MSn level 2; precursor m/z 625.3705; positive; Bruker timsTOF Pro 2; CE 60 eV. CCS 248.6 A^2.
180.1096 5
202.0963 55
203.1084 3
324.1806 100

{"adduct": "[2M+Na]+", "formula": "C16H23N5O", "smiles": "CC(C)Cn1ccnc1CNC(=O)N(C)Cc1ccncc1"}
